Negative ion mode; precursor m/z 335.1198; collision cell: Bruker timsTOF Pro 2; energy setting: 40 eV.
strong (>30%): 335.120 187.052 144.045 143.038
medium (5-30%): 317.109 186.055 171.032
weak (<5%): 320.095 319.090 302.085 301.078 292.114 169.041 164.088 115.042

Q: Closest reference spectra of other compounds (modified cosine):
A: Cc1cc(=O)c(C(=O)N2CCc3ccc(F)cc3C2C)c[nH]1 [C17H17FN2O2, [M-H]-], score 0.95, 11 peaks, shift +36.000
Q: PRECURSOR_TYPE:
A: [M-H]-
Q: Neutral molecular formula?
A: C20H17FN2O2
Q: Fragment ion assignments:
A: 317.109 C20H14FN2O-; 302.085 C19H11FN2O-; 187.052 C10H7N2O2-; 186.055 C11H8NO2-; 171.032 C10H5NO2-; 144.045 C9H6NO-; 143.038 C9H5NO-; 115.042 C8H5N-
Q: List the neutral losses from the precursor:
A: H2O (water) to 317.109
Q: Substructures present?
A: amide; benzene ring; pyridine; aryl fluoride
Q: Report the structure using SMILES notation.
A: CC1c2ccc(F)cc2CCN1C(=O)c1c[nH]c2ccccc2c1=O
